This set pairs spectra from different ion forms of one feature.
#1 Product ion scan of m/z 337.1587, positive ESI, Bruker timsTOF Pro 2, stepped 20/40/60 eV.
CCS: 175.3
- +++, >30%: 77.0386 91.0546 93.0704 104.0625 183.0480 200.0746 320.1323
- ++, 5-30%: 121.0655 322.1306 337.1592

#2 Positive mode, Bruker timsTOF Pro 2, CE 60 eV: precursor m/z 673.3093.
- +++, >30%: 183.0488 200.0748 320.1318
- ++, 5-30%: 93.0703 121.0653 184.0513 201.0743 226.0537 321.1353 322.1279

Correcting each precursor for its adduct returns 336.1514 from 337.1587 as [M+H]+; 336.1510 from 673.3093 as [2M+H]+.
Formula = C17H24N2O3S
Fragments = from the [2M+H]+ precursor, 320.1318 C17H22NO3S+; 200.0748 C9H14NO2S+; 183.0488 C9H11O2S+; 121.0653 C8H9O+; 93.0703 C7H9+
Smiles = c1(CCNC(=O)C2CC3CC(N)C3C2)ccccc1S(C)(=O)=O
Name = rac-(1R,5R,6S)-6-amino-N-[2-(2-methanesulfonylphenyl)ethyl]bicyclo[3.2.0]heptane-3-carboxamide
